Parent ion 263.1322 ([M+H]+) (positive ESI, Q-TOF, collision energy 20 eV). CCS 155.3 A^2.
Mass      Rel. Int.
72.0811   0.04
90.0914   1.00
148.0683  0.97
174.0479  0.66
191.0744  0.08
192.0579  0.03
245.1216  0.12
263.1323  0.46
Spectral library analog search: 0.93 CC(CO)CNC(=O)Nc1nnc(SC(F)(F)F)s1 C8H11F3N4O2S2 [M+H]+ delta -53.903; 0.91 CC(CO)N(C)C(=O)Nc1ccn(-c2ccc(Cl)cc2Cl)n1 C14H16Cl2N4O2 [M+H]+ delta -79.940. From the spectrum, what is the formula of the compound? C10H16F2N4O2. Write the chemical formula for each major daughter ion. 245.1216 C10H15F2N4O+; 191.0744 C6H9F2N4O+; 174.0479 C6H6F2N3O+; 148.0683 C5H8F2N3+; 90.0914 C4H12NO+. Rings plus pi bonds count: 4. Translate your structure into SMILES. CCC(CO)NC(=O)Nc1ccn(CC(F)F)n1.
